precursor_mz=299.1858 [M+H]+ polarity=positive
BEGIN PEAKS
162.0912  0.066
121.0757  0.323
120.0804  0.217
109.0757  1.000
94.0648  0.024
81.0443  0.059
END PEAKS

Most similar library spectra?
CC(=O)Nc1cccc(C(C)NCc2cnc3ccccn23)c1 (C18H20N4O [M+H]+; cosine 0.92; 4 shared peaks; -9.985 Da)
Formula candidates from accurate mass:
C12H22F4N4 (+1.6 ppm), C16H26O5 (+1.7 ppm), C13H27FO6 (-2.2 ppm), C17H22N4O (-2.8 ppm), C11H27ClN4O3 (+4.5 ppm); 10 CHNOPSFCl formulas within 5 ppm
Empirical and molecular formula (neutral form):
C17H22N4O
What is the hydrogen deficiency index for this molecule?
9
Please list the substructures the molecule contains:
amide, secondary amine, benzene ring, imidazole
What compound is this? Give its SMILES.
CC(=O)Nc1cccc(C(C)NCc2cnc3n2CCC3)c1
Instrument:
Orbitrap ID-X
Energy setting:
NCE 60
